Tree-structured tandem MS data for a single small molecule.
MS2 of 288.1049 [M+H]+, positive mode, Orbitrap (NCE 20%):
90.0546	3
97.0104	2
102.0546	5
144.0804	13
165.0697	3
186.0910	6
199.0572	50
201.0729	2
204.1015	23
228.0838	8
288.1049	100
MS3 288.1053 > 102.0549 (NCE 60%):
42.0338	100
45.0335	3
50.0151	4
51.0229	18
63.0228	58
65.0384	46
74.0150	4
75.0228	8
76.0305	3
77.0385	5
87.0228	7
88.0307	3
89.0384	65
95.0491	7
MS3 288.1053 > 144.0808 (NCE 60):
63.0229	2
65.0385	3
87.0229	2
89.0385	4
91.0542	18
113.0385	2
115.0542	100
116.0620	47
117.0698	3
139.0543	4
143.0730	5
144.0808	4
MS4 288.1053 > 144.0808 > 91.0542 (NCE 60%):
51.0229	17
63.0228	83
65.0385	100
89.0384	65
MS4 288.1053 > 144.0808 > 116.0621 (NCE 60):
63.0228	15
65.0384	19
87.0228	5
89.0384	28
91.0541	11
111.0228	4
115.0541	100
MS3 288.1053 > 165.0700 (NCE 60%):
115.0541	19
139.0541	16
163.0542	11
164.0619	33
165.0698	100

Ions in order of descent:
C16H18NO2S+ -(C12H10S)-> C4H8NO2+
C16H18NO2S+ -(C6H8O2S)-> C10H10N+ -(C3H3N)-> C7H7+
C16H18NO2S+ -(C6H8O2S)-> C10H10N+ -(CH2N)-> C9H8+
So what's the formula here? C16H17NO2S
Proposed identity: 3-(1-(Thiophen-2-yl)-3,4-dihydroisoquinolin-2(1h)-yl)propanoic acid
Structure, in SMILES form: O=C(O)CCN1CCc2ccccc2C1c1cccs1
